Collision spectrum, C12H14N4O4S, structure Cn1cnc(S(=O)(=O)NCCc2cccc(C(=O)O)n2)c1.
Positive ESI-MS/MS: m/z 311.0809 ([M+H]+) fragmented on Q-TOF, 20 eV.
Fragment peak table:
Abundant, >30%: 83.0613,174.0339,185.0389,229.0287,311.0818 | Less abundant, 5-30%: 138.0557,162.1035,293.0711
